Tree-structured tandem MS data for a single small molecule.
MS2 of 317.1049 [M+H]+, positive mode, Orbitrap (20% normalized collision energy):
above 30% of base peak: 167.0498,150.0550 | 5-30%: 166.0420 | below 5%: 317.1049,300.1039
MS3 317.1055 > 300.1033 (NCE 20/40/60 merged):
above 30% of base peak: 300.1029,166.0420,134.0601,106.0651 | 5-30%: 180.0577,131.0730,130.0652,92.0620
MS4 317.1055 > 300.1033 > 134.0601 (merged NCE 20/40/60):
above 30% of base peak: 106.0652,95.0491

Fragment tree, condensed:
C17H18ClN2O2+ -(HO)-> C17H17ClN2O+ -(C9H9ClN)-> C8H8NO+
{"formula": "C17H17ClN2O2", "smiles": "O=C(NO)c1ccc(CN2CCCc3cc(Cl)ccc32)cc1"}
